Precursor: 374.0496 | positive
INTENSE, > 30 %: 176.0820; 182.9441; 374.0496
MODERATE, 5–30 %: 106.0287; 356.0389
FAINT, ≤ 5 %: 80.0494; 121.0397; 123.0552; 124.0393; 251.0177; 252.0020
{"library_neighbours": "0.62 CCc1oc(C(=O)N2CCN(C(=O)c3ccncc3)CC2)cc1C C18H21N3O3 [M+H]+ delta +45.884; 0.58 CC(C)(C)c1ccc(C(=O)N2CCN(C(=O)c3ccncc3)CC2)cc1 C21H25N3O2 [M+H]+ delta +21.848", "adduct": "[M+H]+", "formula": "C17H16BrN3O2", "fragments": "356.0389 C17H15BrN3O+; 251.0177 C11H12BrN2+; 182.9441 C7H4BrO+; 176.0820 C9H10N3O+; 106.0287 C6H4NO+; 80.0494 C5H6N+", "smiles": "CCC1=NN(C(=O)c2ccncc2)C(O)(c2ccc(Br)cc2)C1", "name": "5-(4-bromophenyl)-3-ethyl-1-isonicotinoyl-4,5-dihydro-1H-pyrazol-5-ol", "instrument": "Orbitrap ID-X", "collision_energy": "NCE 20%"}
